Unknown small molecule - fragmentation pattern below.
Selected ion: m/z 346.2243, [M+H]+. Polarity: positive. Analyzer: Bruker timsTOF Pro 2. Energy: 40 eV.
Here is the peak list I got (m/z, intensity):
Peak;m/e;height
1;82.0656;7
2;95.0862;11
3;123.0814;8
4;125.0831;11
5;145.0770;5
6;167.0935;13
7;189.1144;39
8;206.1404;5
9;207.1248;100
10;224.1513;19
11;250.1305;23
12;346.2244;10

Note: [M+H]+ assumed; M = 346.2243 - 1.0073 = 345.2170 Da.
Q: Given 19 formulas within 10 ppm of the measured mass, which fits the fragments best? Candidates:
C9H29FN9O2P +1.3 ppm, 85%
C18H27N5O2 +1.6 ppm, 100%
C16H32N3O3P -3.2 ppm, 98%
C17H32ClN3O2 -3.7 ppm, 98%
C17H31NO6 +5.5 ppm, 98%
Fragment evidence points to C18H27N5O2; deviation +1.6 ppm, 8 rings plus double bonds.
Working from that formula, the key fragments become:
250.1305 C11H16N5O2+, loss of C7H12
224.1513 C10H18N5O+, loss of C8H10O
207.1248 C10H15N4O+, loss of C8H13NO
189.1144 C10H13N4+, loss of C8H15NO2
167.0935 C7H11N4O+, loss of C11H17NO
Fragment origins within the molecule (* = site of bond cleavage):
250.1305 *C(=O)NCC1CC(O)CN1c1cc(NC)ncn1
224.1513 *NCC1CC(O)CN1c1cc(NC)ncn1
207.1248 *CC1CC(O)CN1c1cc(NC)ncn1
189.1144 *CC1CC(*)CN1c1cc(NC)ncn1
Verdict: C1CCCC=C1CC(=O)NCC1CC(O)CN1c1cc(NC)ncn1 (formula C18H27N5O2).
